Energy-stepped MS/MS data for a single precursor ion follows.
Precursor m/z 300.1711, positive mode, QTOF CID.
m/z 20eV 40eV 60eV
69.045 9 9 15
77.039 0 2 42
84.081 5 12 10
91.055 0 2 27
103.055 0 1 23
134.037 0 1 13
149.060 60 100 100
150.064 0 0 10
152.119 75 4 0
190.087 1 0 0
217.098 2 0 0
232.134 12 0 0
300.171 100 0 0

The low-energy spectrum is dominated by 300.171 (C17H22N3O2+), the high-energy spectrum by 149.060 (C9H9O2+).
1. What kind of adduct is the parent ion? [M+H]+
2. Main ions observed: 232.134 C14H18NO2+; 152.119 C8H14N3+; 149.060 C9H9O2+; 103.055 C8H7+; 91.055 C7H7+; 84.081 C5H10N+; 77.039 C6H5+; 69.045 C3H5N2+
3. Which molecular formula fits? C17H21N3O2
4. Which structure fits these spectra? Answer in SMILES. c1(C(=O)N2CCC(n3ccnc3)CC2)ccc(CC)cc1O
